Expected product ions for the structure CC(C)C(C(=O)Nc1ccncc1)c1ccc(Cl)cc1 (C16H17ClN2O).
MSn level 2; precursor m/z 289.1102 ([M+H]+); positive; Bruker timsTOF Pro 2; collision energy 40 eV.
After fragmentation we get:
s [30-100%] at m/z 95.0613 125.0161.
m [5-30%] at m/z 139.0315.
w [0-5%] at m/z 167.0630 78.0346 96.0454.
